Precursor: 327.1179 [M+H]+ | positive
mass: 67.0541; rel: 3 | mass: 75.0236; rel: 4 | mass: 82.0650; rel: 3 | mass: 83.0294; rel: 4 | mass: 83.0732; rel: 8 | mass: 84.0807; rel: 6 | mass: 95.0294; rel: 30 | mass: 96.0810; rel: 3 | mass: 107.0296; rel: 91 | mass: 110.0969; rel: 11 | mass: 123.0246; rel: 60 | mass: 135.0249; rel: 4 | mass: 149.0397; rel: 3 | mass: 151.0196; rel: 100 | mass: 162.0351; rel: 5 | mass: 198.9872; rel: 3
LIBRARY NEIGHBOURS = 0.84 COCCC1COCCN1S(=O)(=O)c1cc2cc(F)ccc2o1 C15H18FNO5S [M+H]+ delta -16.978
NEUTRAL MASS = 326.1100
FORMULA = C15H19FN2O3S
FRAGMENTS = 198.9872 C8H4FO3S+; 135.0249 C8H4FO+; 110.0969 C7H12N+; 107.0296 C7H4F+; 84.0807 C5H10N+; 83.0732 C5H9N+; 82.0650 C5H8N+
SMILES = NCCC1CCCCN1S(=O)(=O)c1cc2cc(F)ccc2o1
INSTRUMENT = Bruker timsTOF Pro 2
COLLISION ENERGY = 60 eV
CCS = 176.9
